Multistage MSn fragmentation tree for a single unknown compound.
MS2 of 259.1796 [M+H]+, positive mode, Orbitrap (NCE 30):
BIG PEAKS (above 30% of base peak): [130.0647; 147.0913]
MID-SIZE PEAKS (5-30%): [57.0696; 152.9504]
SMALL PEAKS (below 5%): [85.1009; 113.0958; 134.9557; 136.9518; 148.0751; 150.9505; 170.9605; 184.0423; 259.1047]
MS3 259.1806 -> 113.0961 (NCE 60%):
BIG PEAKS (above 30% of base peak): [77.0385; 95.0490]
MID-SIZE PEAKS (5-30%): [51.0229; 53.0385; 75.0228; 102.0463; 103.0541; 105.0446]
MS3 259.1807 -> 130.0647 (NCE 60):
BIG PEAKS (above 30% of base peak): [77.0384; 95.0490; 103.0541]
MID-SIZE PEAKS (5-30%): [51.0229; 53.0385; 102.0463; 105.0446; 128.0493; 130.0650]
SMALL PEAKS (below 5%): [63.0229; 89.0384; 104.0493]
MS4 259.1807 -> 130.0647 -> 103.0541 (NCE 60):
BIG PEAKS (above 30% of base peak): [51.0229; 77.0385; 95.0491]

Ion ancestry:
C16H23N2O+ -(C9H10N2)-> C7H13O+
C16H23N2O+ -(C7H15NO)-> C9H8N+ -(CHN)-> C8H7+
{"formula": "C16H22N2O", "smiles": "Cc1[nH]c2ccccc2c1NC(=O)CCC(C)(C)C"}
